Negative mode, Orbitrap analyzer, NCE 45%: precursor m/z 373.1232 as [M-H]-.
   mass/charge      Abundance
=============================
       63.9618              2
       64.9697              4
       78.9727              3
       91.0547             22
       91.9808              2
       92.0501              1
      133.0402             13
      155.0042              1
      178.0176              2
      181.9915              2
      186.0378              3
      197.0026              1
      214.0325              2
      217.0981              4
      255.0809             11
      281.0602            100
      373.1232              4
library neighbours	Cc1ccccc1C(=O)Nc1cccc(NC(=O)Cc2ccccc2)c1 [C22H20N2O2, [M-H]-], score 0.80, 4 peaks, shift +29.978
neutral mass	374.1300
formula	C19H22N2O4S
smiles	O=C(Cc1ccccc1)Nc1ccc(S(=O)(=O)NCC2CCCO2)cc1
name	2-phenyl-N-(4-{[(tetrahydro-2-furanylmethyl)amino]sulfonyl}phenyl)acetamide
